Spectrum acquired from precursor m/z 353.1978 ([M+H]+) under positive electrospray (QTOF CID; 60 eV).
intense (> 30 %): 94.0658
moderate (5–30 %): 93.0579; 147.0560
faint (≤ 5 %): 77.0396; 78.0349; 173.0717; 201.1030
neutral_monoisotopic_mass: 352.1899. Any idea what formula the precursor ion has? C20H25N4O2+. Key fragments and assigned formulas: 147.0560 C8H7N2O+; 94.0658 C6H8N+; 93.0579 C6H7N+. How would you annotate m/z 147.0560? C8H7N2O+. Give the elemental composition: C20H24N4O2. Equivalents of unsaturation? 11. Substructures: amide; benzene ring; piperidine. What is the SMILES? CN(Cc1cccn1C)C(=O)C1CCN(c2nc3ccccc3o2)CC1.
